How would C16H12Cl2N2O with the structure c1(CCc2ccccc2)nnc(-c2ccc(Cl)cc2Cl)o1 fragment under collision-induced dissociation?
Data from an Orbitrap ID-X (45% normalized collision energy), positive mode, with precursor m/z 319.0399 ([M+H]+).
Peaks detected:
m/z 79.0541; 8 <C6H7+> | 84.9596; 16 | 91.0542; 35 <C7H7+> | 103.0541; 23 <C8H7+> | 105.0698; 100 <C8H9+> | 130.0651; 58 | 131.0604; 6 | 131.0729; 8 | 132.0809; 4 | 159.9715; 21 | 172.9556; 78 | 180.9843; 8 | 186.9824; 52 <C7H5Cl2N2+> | 227.9852; 9 <C9H6Cl2N2O+> | 319.0396; 17 <C16H13Cl2N2O+>.
